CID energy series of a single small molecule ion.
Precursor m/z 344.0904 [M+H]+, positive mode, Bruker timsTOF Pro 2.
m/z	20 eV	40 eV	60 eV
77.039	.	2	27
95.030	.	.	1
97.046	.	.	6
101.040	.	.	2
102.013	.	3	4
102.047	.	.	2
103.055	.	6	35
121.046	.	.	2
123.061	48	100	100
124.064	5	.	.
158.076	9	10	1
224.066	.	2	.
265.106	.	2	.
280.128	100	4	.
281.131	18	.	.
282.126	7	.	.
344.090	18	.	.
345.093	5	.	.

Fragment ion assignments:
123.061 C8H8F+; 77.039 C6H5+
Anyone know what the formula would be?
C14H18FN3O2S2
Putative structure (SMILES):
Cc1ccc(CS(=O)(=O)Nc2nnc(C(C)(C)C)s2)cc1F
